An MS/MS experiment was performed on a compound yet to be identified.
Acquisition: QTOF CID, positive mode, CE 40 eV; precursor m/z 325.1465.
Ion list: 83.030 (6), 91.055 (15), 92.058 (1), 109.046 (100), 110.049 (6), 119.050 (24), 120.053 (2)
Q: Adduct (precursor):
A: [M+H]+
Q: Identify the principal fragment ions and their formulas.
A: 119.050 C8H7O+, 109.046 C7H6F+, 91.055 C7H7+
Q: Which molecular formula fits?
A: C18H17FN4O
Q: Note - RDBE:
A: 12
Q: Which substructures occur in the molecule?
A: amide, benzene ring, aryl fluoride
Q: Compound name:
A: N-{1-[(2-fluorophenyl)methyl]-5-methyl-1H-1,2,3-triazol-4-yl}-3-methylbenzamide
Q: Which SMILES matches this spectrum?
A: Cc1cccc(C(=O)Nc2nnn(Cc3ccccc3F)c2C)c1
